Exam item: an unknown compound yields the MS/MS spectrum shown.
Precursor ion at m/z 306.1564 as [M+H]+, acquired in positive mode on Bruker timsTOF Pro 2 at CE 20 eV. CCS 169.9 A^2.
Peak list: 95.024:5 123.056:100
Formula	C14H19N5O3
Smiles	CCn1cc(C(=O)N2CCOC(C)C2c2nc(C)no2)cn1
